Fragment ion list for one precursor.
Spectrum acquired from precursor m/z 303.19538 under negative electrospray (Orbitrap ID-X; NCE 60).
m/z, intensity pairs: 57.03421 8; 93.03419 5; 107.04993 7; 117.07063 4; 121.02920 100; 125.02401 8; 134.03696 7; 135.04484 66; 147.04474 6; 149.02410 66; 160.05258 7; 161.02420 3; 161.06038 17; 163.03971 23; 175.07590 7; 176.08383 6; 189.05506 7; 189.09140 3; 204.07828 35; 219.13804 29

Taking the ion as [M-H]-, the neutral mass is 303.19538 + 1.0073 = 304.2027 Da.
Considering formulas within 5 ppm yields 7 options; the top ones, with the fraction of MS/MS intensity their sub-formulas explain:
C14H29ClN4O -1.1 ppm, 17%
C12H25FN6O2 +1.2 ppm, 17%
C17H30F2S -3.2 ppm, 34%
C19H28O3 -3.9 ppm, 100%
C15H24N6O +4.9 ppm, 6%
Flag: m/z 121.02920 has no C17H30F2S-derived formula; C19H28O3 gives C7H5O2-.
Assigned: C19H28O3; ppm error -3.9; rings + double bonds 6.
Subformula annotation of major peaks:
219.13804 C14H19O2-, loss of C5H8O
204.07828 C12H12O3-, loss of C7H15
149.02410 C8H5O3-, loss of C11H22
135.04484 C8H7O2-, loss of C11H20O
121.02920 C7H5O2-, loss of C12H22O
Interpreted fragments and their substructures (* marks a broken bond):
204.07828 *c1c(O)cc(CC=C(C)C)c(O)c1C=O
Our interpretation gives Flavoglaucin (C19H28O3): CCCCCCCc1c(O)cc(CC=C(C)C)c(O)c1C=O
Compound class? Prenol lipids / Quinone and hydroquinone lipids
